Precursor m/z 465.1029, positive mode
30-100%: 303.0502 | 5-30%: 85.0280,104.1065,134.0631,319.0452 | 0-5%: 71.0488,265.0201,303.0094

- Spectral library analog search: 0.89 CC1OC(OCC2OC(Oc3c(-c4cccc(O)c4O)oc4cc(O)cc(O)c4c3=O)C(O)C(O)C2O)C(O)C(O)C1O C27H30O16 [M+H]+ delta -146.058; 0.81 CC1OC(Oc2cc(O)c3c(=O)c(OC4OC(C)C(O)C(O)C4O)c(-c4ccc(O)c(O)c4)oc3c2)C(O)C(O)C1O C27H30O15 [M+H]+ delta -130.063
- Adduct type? [M+H]+
- Exact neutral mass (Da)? 464.0955
- Formula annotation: C21H20O12
- Formula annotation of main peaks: 303.0502 C15H11O7+, 85.0280 C4H5O2+, 71.0488 C4H7O+
- Name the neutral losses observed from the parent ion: C6H10O5 (an anhydrohexose) to 303.0502
- What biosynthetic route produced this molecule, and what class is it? Shikimates and Phenylpropanoids / Flavonoids / Flavonols
- Key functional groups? phenol; alcohol; glycoside; benzene ring
- Can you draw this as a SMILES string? c1(-c2ccc(OC3OC(CO)C(O)C(O)C3O)c(O)c2)oc2cc(O)cc(O)c2c(=O)c1O
- What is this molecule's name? Spiraeoside
- Reported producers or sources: Allium cepa, Filipendula ulmaria, Pseudognaphalium affine and 4 more
- Instrument: Orbitrap ID-X
- Collision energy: NCE 30%
